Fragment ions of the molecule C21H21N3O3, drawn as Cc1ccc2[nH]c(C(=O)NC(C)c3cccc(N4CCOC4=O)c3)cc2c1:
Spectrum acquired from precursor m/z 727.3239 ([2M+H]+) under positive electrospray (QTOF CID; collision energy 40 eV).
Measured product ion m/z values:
[
132.081 = 0.67
158.059 = 0.02
175.087 = 0.29
190.087 = 1.00
233.095 = 0.03
321.160 = 0.08
347.139 = 0.06
364.166 = 0.49
]
Ion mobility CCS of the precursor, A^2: 257.9
